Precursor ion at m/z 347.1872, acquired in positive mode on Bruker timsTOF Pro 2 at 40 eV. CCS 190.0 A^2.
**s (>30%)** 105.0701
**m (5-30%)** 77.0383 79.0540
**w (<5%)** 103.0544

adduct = [M+H]+
formula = C21H22N4O
smiles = CCCCc1nc2c3ccccc3n(Cc3cccc(C)c3)c(=O)n2n1
